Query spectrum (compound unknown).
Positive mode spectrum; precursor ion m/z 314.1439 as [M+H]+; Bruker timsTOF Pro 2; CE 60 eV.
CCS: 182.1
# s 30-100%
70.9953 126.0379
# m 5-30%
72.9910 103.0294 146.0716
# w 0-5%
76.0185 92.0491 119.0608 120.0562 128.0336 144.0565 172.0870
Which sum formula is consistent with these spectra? C16H19N5S. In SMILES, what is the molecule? c1sc(CC)nc1CN1CCN(c2cc(C#N)ccn2)CC1.
